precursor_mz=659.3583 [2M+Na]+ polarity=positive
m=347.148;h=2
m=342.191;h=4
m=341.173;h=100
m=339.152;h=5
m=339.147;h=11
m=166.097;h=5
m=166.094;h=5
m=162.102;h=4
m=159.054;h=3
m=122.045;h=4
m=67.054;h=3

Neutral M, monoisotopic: 318.1856. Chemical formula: C17H23FN4O. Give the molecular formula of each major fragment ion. 162.102 C9H12N3+; 67.054 C5H7+. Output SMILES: O=C(CC1C=CCC1)NCC1CC(F)CN1Cc1cncnc1. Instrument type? Bruker timsTOF Pro 2. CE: 60 eV. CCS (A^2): 250.7.
